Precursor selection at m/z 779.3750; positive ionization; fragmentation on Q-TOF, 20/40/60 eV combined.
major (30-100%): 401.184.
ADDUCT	[2M+Na]+
FORMULA	C23H26N2O3
FRAGMENTS	401.184 C23H26N2NaO3+
